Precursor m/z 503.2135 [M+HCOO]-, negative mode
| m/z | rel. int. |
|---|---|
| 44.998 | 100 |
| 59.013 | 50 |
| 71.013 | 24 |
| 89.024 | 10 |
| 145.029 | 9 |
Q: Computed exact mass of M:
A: 458.2152
Q: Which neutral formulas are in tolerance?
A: C22H34O10 (+0.2 ppm), C19H35FO11 (-2.3 ppm), C14H32FN8O6P (-2.9 ppm); 83 CHNOPSFCl formulas within 5 ppm
Q: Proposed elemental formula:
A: C22H34O10
Q: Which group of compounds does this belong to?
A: Lipids and lipid-like molecules / Prenol lipids
Q: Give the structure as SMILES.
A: C=C(C(=O)OC)C1CCC2(C)C(OC3OC(CO)C(O)C(O)C3O)CC(=O)C(C)C2C1O
Q: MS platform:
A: Orbitrap ID-X
Q: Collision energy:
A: NCE 60
